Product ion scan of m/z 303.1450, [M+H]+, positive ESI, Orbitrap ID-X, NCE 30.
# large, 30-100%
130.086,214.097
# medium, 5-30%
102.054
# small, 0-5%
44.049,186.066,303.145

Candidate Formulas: C15H18N4O3 (-0.6 ppm), C15H26O2S2 (+1.0 ppm), C9H24Cl2N6O (-3.8 ppm), C12H19FN4O4 (-4.3 ppm); 17 CHNOPSFCl formulas within 5 ppm
Formula: C15H18N4O3
Fragments: 214.097 C12H12N3O+, 186.066 C10H8N3O+, 130.086 C6H12NO2+, 102.054 C4H8NO2+
Smiles: COCC(=O)NCCCn1nc(-c2cccnc2)ccc1=O
